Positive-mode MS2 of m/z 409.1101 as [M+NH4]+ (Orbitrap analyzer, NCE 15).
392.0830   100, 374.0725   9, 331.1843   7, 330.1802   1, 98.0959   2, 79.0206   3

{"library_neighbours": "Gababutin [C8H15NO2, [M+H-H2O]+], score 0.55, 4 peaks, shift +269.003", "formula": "C15H21NO7S2", "smiles": "COc1ccc(S(=O)(=O)N2CCCC(S(C)(=O)=O)CC2)cc1C(=O)O"}
